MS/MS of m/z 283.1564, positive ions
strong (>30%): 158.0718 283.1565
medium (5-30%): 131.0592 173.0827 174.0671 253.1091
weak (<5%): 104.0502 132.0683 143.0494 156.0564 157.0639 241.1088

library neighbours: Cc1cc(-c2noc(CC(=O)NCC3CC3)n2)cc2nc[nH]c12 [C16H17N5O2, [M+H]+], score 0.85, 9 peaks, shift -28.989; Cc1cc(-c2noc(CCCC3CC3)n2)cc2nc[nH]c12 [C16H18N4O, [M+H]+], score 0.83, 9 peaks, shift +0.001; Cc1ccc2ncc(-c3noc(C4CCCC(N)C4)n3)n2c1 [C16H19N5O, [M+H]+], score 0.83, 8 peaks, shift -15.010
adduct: [M+H]+
neutral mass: 282.1481
formula: C16H18N4O
fragments: 253.1091 C14H13N4O+, 173.0827 C9H9N4+, 132.0683 C8H8N2+, 131.0592 C8H7N2+
name: 5-[5-(2-cyclopropylpropan-2-yl)-1,2,4-oxadiazol-3-yl]-7-methyl-1H-1,3-benzodiazole
smiles: Cc1cc(-c2noc(C(C)(C)C3CC3)n2)cc2nc[nH]c12
instrument: Bruker timsTOF Pro 2
collision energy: 20/40/60 eV combined
